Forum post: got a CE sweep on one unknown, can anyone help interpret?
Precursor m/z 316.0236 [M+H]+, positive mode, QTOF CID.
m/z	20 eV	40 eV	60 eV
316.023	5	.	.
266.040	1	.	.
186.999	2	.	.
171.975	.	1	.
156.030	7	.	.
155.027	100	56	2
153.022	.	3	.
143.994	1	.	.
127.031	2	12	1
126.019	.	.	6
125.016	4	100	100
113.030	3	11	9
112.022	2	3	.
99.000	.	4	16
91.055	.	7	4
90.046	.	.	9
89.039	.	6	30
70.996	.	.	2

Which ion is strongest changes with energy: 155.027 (C8H8ClO+) at the low end, 125.016 (C7H6Cl+) at the high end.
Q: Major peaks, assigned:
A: 155.027 C8H8ClO+; 127.031 C7H8Cl+; 125.016 C7H6Cl+; 113.030 C5H7NS+; 99.000 C5H4Cl+; 89.039 C7H5+
Q: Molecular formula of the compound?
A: C13H14ClNO2S2
Q: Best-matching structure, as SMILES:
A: COc1ccc(Cl)cc1CS(=O)Cc1csc(C)n1
